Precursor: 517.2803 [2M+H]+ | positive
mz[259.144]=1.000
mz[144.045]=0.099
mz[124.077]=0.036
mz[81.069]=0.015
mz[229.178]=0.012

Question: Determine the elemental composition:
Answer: C15H18N2O2
Question: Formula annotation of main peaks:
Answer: 259.144 C15H19N2O2+; 144.045 C9H6NO+; 124.077 C7H10NO+
Question: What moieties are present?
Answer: amide; alcohol; pyridine; pyrrolidine
Question: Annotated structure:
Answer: CC1(C)C(O)CCN1C(=O)c1cc2ccccn2c1
Question: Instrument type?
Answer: Bruker timsTOF Pro 2
Question: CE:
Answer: 40 eV
Question: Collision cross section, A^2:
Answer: 224.6
